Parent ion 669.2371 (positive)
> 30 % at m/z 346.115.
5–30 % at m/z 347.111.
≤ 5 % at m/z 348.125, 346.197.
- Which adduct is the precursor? [2M+Na]+
- So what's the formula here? C16H16F3N3O
- Assign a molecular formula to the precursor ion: C32H32F6N6NaO2+
- MS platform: Bruker timsTOF Pro 2
- Which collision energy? 20 eV
- CCS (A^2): 266.0
